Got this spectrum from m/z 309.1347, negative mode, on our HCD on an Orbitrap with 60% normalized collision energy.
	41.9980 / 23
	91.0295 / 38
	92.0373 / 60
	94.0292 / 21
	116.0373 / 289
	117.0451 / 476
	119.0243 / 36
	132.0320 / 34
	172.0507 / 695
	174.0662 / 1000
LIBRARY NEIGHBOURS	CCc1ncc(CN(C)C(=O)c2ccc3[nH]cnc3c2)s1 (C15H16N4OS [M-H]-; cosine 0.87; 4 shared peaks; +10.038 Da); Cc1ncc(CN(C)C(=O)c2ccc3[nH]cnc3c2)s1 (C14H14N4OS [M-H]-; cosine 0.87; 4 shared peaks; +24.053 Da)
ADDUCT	[M-H]-
NEUTRAL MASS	310.1430
CANDIDATE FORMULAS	C14H22ClF3N2 (-1.2 ppm), C17H18N4O2 (-3.2 ppm), C8H20FN8O2P (-3.6 ppm), C15H17F3N4 (+4.7 ppm); 17 CHNOPSFCl formulas within 5 ppm
FORMULA	C17H18N4O2
NAME	N-[(2-ETHOXYPYRIDIN-3-YL)METHYL]-N-METHYL-1H-1,3-BENZODIAZOLE-5-CARBOXAMIDE
SMILES	C(=O)(c1ccc2nc[nH]c2c1)N(C)Cc1cccnc1OCC
